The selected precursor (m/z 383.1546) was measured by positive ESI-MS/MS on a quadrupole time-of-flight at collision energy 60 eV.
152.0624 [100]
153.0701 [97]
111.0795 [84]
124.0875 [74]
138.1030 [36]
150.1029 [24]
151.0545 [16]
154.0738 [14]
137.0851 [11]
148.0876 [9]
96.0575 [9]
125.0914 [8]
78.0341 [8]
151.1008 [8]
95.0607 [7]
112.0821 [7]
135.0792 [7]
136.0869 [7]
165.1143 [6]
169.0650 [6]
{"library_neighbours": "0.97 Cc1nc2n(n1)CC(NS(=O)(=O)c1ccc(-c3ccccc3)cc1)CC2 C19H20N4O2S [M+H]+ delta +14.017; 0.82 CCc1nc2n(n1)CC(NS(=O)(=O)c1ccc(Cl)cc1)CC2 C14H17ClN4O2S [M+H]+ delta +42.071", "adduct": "[M+H]+", "formula": "C20H22N4O2S", "fragments": "153.0701 C12H9+; 152.0624 C12H8+; 124.0875 C6H10N3+", "smiles": "CCc1nc2n(n1)CC(NS(=O)(=O)c1ccc(-c3ccccc3)cc1)CC2"}
